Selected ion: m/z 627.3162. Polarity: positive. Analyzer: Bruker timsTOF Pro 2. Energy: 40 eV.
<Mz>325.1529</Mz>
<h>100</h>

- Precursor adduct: [2M+Na]+
- Chemical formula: C17H22N2O3
- Precursor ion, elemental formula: C34H44N4NaO6+
- Major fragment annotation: 325.1529 C17H22N2NaO3+
